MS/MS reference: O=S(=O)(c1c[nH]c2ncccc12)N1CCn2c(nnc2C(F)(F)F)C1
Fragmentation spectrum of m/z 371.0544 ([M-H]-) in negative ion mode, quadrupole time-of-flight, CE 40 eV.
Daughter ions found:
>30%	117.0453; 116.0375
5-30%	132.0326; 179.9999; 371.0537
<5%	191.0543; 115.0299; 222.0339
